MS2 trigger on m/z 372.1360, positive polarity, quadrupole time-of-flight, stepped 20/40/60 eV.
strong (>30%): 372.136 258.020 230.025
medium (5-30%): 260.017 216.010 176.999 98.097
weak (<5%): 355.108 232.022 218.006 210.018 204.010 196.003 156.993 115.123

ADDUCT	[M+H]+
FORMULA	C17H20F3N3OS
RDBE	8
SMILES	CC1CC(N)CCN1C(=O)CCc1nc2cc(C(F)(F)F)ccc2s1
